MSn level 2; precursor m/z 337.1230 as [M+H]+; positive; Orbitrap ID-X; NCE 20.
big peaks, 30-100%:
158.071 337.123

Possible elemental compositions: C17H16N6S (0.0 ppm), C18H22Cl2N2 (-0.8 ppm), C11H23F3N2O2S2 (+1.2 ppm), C12H23ClF2O6 (+1.8 ppm), C11H23F2O7P (+2.3 ppm); 36 CHNOPSFCl formulas within 5 ppm
Predicted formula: C17H16N6S
What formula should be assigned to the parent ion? C17H17N6S+
Functional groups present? benzene ring; thiophene; pyrimidine
Annotated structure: CCc1cc2c(NCc3ccc(-n4cncn4)cc3)ncnc2s1
